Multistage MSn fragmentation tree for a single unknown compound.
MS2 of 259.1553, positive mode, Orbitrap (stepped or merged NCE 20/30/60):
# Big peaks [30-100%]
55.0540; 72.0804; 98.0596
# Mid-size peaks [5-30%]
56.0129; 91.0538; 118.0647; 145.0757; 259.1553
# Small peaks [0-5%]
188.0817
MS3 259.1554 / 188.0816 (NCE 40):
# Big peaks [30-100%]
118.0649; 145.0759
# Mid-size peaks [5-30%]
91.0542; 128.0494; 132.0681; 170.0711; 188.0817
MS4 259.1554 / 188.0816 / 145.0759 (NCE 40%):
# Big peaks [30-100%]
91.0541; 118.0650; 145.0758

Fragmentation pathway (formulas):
C14H19N4O+, minus C4H9N gives C10H10N3O+, minus CHNO gives C9H9N2+
Question: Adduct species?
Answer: [M+H]+
Question: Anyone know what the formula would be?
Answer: C14H18N4O
Question: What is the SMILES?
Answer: O=C(NCCc1ccc2cn[nH]c2c1)N1CCCC1
